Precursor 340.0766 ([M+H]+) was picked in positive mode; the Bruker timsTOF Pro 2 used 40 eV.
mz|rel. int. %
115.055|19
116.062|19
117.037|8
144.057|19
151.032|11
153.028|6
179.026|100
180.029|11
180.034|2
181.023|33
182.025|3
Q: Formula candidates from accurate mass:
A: C14H20ClF2NS2 (-0.2 ppm), C16H18ClNO3S (-0.8 ppm), C10H21F3NO2PS2 (-3.0 ppm), C14H17N3O3S2 (-5.3 ppm); 91 CHNOPSFCl formulas within 10 ppm
Q: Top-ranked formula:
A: C16H18ClNO3S
Q: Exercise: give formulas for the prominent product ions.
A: 179.026 C10H8ClO+; 116.062 C9H8+; 115.055 C9H7+
Q: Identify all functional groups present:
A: amide, alcohol, thioether, benzene ring, furan, aryl chloride
Q: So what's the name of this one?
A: N-[1-(5-chloro-1-benzofuran-2-yl)ethyl]-4-hydroxythiane-4-carboxamide
Q: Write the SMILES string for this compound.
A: CC(NC(=O)C1(O)CCSCC1)c1cc2cc(Cl)ccc2o1
